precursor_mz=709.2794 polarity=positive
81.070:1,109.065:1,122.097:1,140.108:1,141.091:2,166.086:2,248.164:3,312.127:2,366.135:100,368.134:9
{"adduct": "[2M+Na]+", "neutral_mass": "343.1453", "formula": "C16H25NO5S", "fragments": "366.135 C16H25NNaO5S+", "smiles": "COC(=O)C1CCCCC1S(=O)(=O)N1CC2CC3CC2C1C3O", "name": "methyl 2-({2-hydroxy-4-azatricyclo[4.2.1.0,3,7]nonan-4-yl}sulfonyl)cyclohexane-1-carboxylate", "instrument": "Bruker timsTOF Pro 2", "collision_energy": "60 eV", "ccs": "251.6"}
